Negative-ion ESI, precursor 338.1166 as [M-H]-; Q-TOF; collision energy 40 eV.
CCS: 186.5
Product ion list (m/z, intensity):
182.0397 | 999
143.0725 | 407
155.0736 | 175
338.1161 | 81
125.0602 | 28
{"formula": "C17H22ClNO4", "smiles": "Cc1cc(Cl)c(C(=O)NCC(C(=O)O)C2CCOCC2)cc1C"}
